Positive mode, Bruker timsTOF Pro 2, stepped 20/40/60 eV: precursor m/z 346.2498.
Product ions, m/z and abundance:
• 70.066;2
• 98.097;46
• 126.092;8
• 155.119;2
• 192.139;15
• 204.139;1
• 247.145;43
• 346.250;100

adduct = [M+H]+
precursor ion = C20H32N3O2+
fragments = 247.145 C14H19N2O2+, 192.139 C12H18NO+, 126.092 C7H12NO+, 98.097 C6H12N+
formula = C20H31N3O2
smiles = CCC1CCN(C(=O)NCc2ccc(OC3CCN(C)CC3)cc2)C1
